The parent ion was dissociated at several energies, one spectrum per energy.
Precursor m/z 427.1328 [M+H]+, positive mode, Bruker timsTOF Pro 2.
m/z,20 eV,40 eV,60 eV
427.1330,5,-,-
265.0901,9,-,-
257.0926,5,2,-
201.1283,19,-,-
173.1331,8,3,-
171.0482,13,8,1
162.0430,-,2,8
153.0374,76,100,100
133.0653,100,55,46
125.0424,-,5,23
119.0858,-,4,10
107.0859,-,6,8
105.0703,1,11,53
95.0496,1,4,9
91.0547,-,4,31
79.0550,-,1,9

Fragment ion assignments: 171.0482 C8H11O2S+, 153.0374 C8H9OS+, 125.0424 C7H9S+, 105.0703 C8H9+, 91.0547 C7H7+
Anyone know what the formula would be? C22H22N2O5S
Putative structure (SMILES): Cc1ccc(S(=O)(=O)C2(c3nc(-c4ccc5c(c4)OCO5)no3)CCCC2)cc1C
